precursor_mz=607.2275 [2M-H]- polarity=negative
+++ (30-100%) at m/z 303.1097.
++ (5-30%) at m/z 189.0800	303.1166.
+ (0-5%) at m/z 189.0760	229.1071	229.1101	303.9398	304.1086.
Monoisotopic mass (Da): 304.1172. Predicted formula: C14H16N4O4. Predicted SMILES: Cc1nn(C)c2ncc(C(=O)NC3CCOC3C(=O)O)cc12. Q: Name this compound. rac-(2R,3S)-3-{1,3-dimethyl-1H-pyrazolo[3,4-b]pyridine-5-amido}oxolane-2-carboxylic acid. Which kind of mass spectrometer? Bruker timsTOF Pro 2. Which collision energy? 40 eV. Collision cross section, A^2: 224.6.
